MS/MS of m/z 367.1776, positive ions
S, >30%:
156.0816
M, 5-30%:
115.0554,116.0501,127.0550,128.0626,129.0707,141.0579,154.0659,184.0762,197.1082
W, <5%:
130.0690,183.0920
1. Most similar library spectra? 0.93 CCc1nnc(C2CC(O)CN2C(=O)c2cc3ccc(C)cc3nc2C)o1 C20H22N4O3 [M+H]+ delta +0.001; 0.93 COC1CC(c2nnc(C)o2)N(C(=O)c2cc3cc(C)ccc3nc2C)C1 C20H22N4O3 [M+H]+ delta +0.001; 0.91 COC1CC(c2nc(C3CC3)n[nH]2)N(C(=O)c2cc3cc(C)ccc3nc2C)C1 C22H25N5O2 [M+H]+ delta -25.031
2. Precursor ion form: [M+H]+
3. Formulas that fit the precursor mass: C17H31FO3S2 (+1.3 ppm), C20H22N4O3 (+3.1 ppm), C14H24F2N4O5 (-3.1 ppm), C8H22F4N10S (+4.8 ppm); 62 CHNOPSFCl formulas within 10 ppm
4. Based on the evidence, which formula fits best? C20H22N4O3
5. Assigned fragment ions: 197.1082 C13H13N2+, 184.0762 C12H10NO+, 156.0816 C11H10N+, 154.0659 C11H8N+, 141.0579 C10H7N+
6. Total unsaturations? 12
7. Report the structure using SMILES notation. CCc1nnc(C2CC(O)CN2C(=O)c2cc3cc(C)ccc3nc2C)o1
8. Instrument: Bruker timsTOF Pro 2
9. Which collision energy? 60 eV
10. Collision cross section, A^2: 189.5
